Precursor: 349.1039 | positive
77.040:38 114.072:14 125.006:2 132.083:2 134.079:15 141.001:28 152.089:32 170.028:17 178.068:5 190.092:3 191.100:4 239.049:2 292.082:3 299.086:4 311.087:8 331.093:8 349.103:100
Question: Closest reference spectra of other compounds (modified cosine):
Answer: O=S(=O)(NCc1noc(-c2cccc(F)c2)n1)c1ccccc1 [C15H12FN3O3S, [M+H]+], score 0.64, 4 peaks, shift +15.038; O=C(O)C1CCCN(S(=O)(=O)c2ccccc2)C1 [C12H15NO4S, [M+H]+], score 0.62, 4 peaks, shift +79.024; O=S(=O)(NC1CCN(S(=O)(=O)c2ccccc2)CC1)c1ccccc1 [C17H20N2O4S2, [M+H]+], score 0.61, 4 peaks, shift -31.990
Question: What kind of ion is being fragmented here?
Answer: [M+H]+
Question: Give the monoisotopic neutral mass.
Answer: 348.0955
Question: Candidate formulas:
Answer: C12H13ClN10O (+1.1 ppm), C14H18F2N2O4S (+3.1 ppm), C15H25O3PS2 (-4.7 ppm), C14H21ClF4OS (+8.2 ppm); 108 CHNOPSFCl formulas within 10 ppm
Question: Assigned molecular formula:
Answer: C14H18F2N2O4S
Question: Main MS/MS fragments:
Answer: 311.087 C14H16FN2O3S+; 152.089 C6H12F2NO+; 134.079 C6H10F2N+; 114.072 C6H9FN+; 77.040 C3H6FO+
Question: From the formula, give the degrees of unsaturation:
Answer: 6
Question: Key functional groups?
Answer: amide, alcohol, sulfonamide, benzene ring, piperidine
Question: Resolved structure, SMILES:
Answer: O=C(CNS(=O)(=O)c1ccccc1)N1CCC(F)(F)C(CO)C1
Question: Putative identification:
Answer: N-{2-[4,4-difluoro-3-(hydroxymethyl)piperidin-1-yl]-2-oxoethyl}benzenesulfonamide
Question: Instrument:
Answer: Bruker timsTOF Pro 2
Question: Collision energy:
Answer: 20/40/60 eV combined
Question: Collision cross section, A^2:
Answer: 173.4
